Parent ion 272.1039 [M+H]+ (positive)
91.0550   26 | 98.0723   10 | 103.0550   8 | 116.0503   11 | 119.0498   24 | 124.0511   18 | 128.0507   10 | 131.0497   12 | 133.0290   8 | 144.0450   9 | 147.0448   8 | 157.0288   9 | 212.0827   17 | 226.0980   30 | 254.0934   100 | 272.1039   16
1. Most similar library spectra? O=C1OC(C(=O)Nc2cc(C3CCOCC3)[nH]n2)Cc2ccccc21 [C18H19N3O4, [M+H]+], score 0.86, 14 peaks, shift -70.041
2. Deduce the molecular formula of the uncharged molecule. C14H13N3O3
3. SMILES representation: Cc1cc(NC(=O)C2Cc3ccccc3C(=O)O2)[nH]n1
4. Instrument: Bruker timsTOF Pro 2
5. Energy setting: 20/40/60 eV combined
